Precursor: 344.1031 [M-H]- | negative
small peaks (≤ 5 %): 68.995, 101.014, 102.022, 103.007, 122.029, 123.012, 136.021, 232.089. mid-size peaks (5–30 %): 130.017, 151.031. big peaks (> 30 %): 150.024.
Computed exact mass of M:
345.1100
Top-ranked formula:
C15H15F4N3O2
What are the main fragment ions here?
151.031 C7H4FN2O-, 150.024 C7H3FN2O-, 130.017 C7H2N2O-, 122.029 C6H3FN2-
Anyone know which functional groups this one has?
amide; benzene ring; piperidine; trifluoromethyl; aryl fluoride
What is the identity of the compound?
1-{5-[(5-fluoro-1,3-benzoxazol-2-yl)amino]-2-(trifluoromethyl)piperidin-1-yl}ethan-1-one
Structure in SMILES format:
CC(=O)N1CC(Nc2nc3cc(F)ccc3o2)CCC1C(F)(F)F
Instrument:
Bruker timsTOF Pro 2
Energy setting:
60 eV
CCS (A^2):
171.1
